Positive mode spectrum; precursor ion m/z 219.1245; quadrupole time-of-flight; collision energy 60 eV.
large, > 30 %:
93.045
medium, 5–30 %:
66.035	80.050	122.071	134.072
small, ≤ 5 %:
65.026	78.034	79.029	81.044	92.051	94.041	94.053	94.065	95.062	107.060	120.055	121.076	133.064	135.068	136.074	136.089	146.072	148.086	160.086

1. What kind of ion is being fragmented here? [M+H-CH3OH]+
2. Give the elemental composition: C12H18N4O2
3. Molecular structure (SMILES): COCCN1CCN(c2nccc(C)n2)CC1=O
